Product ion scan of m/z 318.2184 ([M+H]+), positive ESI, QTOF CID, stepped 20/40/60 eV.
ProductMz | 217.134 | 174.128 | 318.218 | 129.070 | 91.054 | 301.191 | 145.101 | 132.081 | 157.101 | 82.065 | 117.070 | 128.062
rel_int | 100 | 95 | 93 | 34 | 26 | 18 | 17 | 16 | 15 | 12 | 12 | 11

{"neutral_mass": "317.2103", "candidate_formulas": "C18H27N3O2 (+2.5 ppm), C11H24FN9O (+7.4 ppm), C15H31N3O2S (-8.1 ppm), C13H25F2N7 (-8.9 ppm), C15H28F5N (-9.7 ppm); 12 CHNOPSFCl formulas within 10 ppm", "formula": "C18H27N3O2", "fragments": "301.191 C18H25N2O2+; 217.134 C13H17N2O+; 174.128 C12H16N+; 157.101 C12H13+; 145.101 C11H13+; 132.081 C9H10N+; 129.070 C10H9+; 91.054 C7H7+", "rdbe": "7", "smiles": "NCC1(c2ccccc2)CCN(C(=O)NC2CCCOC2)CC1", "name": "4-(aminomethyl)-N-[(3R)-oxan-3-yl]-4-phenylpiperidine-1-carboxamide"}
